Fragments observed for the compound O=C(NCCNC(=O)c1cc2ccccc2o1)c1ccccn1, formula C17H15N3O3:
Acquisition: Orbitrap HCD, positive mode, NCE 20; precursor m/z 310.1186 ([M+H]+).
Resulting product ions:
{"productMz": [123.0552, 124.0392, 145.0289, 148.0868, 149.0708, 159.0414, 187.0865, 188.0705, 192.0767, 292.1082, 310.1185], "height": [5, 4, 4, 29, 73, 3, 12, 100, 15, 73, 78], "assignment": ["C6H7N2O+", "", "C9H5O2+", "C8H10N3+", "C8H9N2O+", "", "C11H11N2O+", "C11H10NO2+", "C9H10N3O2+", "C17H14N3O2+", "C17H16N3O3+"]}
